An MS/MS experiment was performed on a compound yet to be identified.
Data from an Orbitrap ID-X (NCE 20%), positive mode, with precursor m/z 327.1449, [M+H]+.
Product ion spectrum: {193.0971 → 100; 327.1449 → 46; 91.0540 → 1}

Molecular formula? C17H18N4O3. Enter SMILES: O=C(NCCn1cc(-c2ccoc2)cn1)c1noc2c1CCCC2.
